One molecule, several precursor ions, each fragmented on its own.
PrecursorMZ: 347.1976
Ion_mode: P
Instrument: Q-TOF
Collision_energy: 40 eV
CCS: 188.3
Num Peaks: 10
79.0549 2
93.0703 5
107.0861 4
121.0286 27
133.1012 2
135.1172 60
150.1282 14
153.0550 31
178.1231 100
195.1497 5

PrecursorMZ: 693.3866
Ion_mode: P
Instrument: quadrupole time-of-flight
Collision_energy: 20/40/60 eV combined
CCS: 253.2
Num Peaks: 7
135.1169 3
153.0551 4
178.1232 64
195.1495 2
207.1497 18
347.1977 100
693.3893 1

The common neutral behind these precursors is 346.1903 from 347.1976 as [M+H]+, 346.1897 from 693.3866 as [2M+H]+.
Question: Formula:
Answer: C19H26N2O4
Question: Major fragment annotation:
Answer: from the [2M+H]+ precursor, 347.1977 C19H27N2O4+; 207.1497 C12H19N2O+; 178.1232 C11H16NO+; 153.0551 C8H9O3+; 135.1169 C10H15+
Question: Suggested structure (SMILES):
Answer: C12CC3CC(C1)CC(C3)N(C(=O)NCc1cc(C(=O)OC)c(C)o1)C2
